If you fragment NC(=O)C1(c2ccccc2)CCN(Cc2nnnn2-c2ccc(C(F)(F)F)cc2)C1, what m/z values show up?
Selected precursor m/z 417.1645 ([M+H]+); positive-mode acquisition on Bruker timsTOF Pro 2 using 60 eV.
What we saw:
strong (>30%): 146.097
medium (5-30%): 91.055 105.071 117.071 129.071 158.097 174.092 [C11H12NO+] 203.119 [C12H15N2O+]
weak (<5%): 115.055 118.069 128.063 131.086 143.074 144.081
Ion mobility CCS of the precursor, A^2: 200.7
